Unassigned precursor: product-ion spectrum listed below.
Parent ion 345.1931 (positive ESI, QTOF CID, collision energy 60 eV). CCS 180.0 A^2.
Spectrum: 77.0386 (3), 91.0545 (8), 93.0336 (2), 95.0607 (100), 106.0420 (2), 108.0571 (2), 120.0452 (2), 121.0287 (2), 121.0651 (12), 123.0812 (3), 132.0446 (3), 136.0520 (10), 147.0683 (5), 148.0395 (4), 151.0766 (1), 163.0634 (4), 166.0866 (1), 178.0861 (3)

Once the [M+H]+ adduct is accounted for, M = 345.1931 - 1.0073 = 344.1858 Da.
10 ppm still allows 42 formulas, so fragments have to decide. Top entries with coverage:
C11H24N10OS +0.9 ppm, 100%
C18H24N4O3 +2.9 ppm, 100%
C12H25N8O2P +5.9 ppm, 100%
C11H21FN10O2 +7.3 ppm, 100%
Coverage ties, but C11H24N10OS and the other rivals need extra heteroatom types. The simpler C18H24N4O3 is right (+2.9 ppm; RDBE 9).
Sub-formulas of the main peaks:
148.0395 C8H6NO2+, loss of C10H19N3O
121.0651 C8H9O+, loss of C10H16N4O2
95.0607 C5H7N2+, loss of C13H18N2O3
91.0545 C7H7+, loss of C11H18N4O3
Structure: COc1cc(OC)cc(N2CCC(N(C)Cc3cnn(C)c3)C2=O)c1 (C18H24N4O3).
